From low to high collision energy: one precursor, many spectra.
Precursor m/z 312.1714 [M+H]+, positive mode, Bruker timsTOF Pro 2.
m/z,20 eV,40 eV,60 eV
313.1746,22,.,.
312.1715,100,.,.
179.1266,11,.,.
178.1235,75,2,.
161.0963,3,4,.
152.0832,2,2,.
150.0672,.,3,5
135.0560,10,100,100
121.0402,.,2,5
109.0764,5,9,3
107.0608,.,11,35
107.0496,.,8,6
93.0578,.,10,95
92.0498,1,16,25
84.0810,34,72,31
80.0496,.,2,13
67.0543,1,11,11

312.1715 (C18H22N3O2+) is most intense at low collision energy but is overtaken by 135.0560 (C7H7N2O+) at high collision energy.
Fragments: 178.1235 C11H16NO+, 135.0560 C7H7N2O+, 107.0608 C6H7N2+, 93.0578 C6H7N+, 92.0498 C6H6N+, 84.0810 C5H10N+, 80.0496 C5H6N+, 67.0543 C5H7+
Formula: C18H21N3O2
Smiles: O=C(NCc1cccnc1)NC1CCCC1Oc1ccccc1
